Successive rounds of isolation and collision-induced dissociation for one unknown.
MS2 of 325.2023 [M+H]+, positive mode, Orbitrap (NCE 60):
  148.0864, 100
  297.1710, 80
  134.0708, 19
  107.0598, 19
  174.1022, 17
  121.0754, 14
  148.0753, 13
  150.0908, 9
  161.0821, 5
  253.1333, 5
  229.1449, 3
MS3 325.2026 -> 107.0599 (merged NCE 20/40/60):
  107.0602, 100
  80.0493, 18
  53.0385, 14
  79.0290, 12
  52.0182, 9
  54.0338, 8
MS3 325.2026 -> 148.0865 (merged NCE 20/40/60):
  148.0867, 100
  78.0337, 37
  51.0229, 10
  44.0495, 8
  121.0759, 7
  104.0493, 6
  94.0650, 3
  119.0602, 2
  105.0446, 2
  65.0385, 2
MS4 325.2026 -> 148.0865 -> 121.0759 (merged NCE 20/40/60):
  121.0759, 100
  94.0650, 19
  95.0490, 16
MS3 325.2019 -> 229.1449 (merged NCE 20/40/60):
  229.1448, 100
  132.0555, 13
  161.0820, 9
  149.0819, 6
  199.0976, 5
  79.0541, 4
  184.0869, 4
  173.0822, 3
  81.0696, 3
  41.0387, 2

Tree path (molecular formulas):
C19H25N4O+ -(C13H18N2O)-> C6H7N2+
C19H25N4O+ -(C11H15NO)-> C8H10N3+ -(CHN)-> C7H9N2+
C19H25N4O+ -(C6H8O)-> C13H17N4+
Q: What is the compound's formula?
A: C19H24N4O
Q: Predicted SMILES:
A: c1c(C2CCC2)ncnc1N1CCN(c2cccc(OC)c2)CC1
